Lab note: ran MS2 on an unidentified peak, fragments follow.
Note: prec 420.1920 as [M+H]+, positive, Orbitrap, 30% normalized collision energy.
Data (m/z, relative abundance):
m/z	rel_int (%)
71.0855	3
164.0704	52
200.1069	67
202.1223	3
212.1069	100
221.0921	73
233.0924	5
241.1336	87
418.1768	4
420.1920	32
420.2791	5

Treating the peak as [M+H]+ leaves a neutral of 420.1920 - 1.0073 = 419.1847 Da.
How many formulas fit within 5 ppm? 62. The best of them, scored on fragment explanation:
C24H25N3O4 +0.5 ppm, 100%
C17H25N9O2S -1.1 ppm, 100%
C21H26FN3O5 -2.2 ppm, 100%
Parsimony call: C24H25N3O4 (+0.5 ppm, RDBE 14) beats C17H25N9O2S, which covers the fragments equally but needs more heteroatom kinds.
Which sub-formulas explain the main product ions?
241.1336 C15H17N2O+, loss of C9H9NO3
233.0924 C12H13N2O3+, loss of C12H13NO
221.0921 C11H13N2O3+, loss of C13H13NO
212.1069 C14H14NO+, loss of C10H12N2O3
202.1223 C13H16NO+, loss of C11H10N2O3
200.1069 C13H14NO+, loss of C11H12N2O3
164.0704 C9H10NO2+, loss of C15H16N2O2
Structure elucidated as N(C(=O)CN1CCc2[nH]c3c(C)cc(C)cc3c(=O)c2C1)c1ccc2c(c1)OCCO2; its formula is C24H25N3O4.
